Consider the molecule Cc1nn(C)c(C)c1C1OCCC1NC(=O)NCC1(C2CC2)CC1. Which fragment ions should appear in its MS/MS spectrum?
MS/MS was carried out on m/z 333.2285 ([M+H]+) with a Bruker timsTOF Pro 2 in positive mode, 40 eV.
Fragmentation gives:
86.0614,34.6 109.0772,41.6 111.0926,37.1 123.0926,56.3 129.0666,25.3 149.1081,29.3 161.1085,50.5 166.1350,83.1 178.1348,100.0 196.1455,87.9 222.1248,31.6
CCS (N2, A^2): 185.7
